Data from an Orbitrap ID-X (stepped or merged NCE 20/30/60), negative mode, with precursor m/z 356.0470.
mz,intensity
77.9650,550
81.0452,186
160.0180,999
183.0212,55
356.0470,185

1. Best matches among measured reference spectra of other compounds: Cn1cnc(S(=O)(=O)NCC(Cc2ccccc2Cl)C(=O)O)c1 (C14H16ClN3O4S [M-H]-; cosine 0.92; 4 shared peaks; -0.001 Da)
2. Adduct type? [M-H]-
3. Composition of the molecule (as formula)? C14H16ClN3O4S
4. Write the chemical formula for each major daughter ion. 183.0212 C9H8ClO2-; 160.0180 C4H6N3O2S-; 81.0452 C4H5N2-; 77.9650 NO2S-
5. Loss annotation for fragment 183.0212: C5H7N3O2S
6. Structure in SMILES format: Cn1cc(S(=O)(=O)NCC(Cc2cccc(Cl)c2)C(=O)O)cn1
